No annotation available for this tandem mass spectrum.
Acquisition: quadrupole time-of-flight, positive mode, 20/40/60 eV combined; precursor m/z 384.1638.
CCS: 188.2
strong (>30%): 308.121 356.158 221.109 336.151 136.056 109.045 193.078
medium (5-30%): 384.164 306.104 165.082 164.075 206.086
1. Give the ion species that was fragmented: [M+H]+
2. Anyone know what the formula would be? C20H19F2N5O
3. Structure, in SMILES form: c1cc(-n2cc(C(=O)N3CCCN(C)c4ccc(F)cc43)nn2)c(C)cc1F
